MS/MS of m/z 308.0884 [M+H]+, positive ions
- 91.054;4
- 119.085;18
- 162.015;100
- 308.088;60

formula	C14H17N3OS2
smiles	c1cccc(C(CC)C(=O)Nc2nnc(SCC)s2)c1
instrument	Orbitrap ID-X
collision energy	NCE 20%
